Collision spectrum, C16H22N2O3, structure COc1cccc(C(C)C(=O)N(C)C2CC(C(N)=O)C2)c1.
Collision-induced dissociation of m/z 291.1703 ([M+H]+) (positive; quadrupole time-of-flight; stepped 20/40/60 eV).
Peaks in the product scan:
++ (5–30 %) at m/z 77.039 [C6H5+], 103.055 [C8H7+], 105.070 [C8H9+], 120.058 [C8H8O+], 129.103 [C6H13N2O+], 274.144 [C16H20NO3+].
+++ (> 30 %) at m/z 112.076 [C6H10NO+], 135.081 [C9H11O+].
